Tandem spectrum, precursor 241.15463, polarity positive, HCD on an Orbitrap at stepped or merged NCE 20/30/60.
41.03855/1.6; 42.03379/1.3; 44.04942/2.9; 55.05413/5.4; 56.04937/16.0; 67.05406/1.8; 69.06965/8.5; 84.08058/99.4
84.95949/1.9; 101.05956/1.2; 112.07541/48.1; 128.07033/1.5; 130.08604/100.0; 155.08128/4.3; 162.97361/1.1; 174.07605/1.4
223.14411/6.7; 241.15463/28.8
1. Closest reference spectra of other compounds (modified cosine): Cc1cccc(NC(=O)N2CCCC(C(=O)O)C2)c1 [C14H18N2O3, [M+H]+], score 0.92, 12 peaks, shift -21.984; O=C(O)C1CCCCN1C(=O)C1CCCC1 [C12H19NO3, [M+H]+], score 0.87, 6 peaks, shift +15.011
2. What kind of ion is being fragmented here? [M+H]+
3. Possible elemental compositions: C12H20N2O3 (-0.2 ppm), C10H22F2N2S (+0.7 ppm), C7H21ClN6O (+3.4 ppm), C9H21FN2O4 (-4.9 ppm); 5 CHNOPSFCl formulas within 5 ppm
4. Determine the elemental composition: C12H20N2O3
5. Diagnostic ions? 84.08058 = tetrahydropyridinium (piperidine type)
6. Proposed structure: O=C(O)C1CCCN(C(=O)NC2CCCC2)C1
7. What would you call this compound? 1-(cyclopentylcarbamoyl)piperidine-3-carboxylic acid
